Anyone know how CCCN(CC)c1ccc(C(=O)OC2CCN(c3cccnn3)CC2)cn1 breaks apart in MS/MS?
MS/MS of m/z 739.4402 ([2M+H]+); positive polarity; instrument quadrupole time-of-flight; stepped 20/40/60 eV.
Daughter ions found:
108.056|8.1 C5H6N3+;162.103|28.9 C9H12N3+;191.118|56.0 C11H15N2O+;209.129|2.3 C11H17N2O2+;370.224|100.0 C20H28N5O2+
CCS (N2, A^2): 271.2
